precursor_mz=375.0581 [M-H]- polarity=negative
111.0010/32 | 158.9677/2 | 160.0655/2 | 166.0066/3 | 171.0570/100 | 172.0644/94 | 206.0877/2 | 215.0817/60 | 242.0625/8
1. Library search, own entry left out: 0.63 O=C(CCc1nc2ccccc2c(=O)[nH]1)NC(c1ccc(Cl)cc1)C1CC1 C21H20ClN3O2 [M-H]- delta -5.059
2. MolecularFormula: C18H17ClN2O3S
3. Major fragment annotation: 215.0817 C12H11N2O2-, 172.0644 C10H8N2O-, 171.0570 C10H7N2O-, 111.0010 C6H4Cl-
4. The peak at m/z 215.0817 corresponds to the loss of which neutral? C6H5ClOS
5. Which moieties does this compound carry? amide; benzene ring; aryl chloride
6. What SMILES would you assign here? CC(=O)N1CCc2cc(NC(=O)CS(=O)c3ccc(Cl)cc3)ccc21
7. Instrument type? Bruker timsTOF Pro 2
8. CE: 60 eV
9. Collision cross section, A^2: 191.2
